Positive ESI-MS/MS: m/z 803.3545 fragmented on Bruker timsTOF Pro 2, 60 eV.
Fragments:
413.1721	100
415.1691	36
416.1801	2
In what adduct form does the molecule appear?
[2M+Na]+
What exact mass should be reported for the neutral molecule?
390.1823
What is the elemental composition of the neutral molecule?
C20H27ClN4O2
